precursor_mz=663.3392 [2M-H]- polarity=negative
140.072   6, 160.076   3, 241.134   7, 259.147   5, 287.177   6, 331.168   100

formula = C18H24N2O4
fragments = 331.168 C18H23N2O4-, 287.177 C17H23N2O2-, 241.134 C15H17N2O-
smiles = CCN(CC)C(=O)CCCC(=O)N1Cc2ccc(C(=O)O)cc2C1
instrument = Bruker timsTOF Pro 2
collision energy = 20/40/60 eV combined
ccs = 258.7
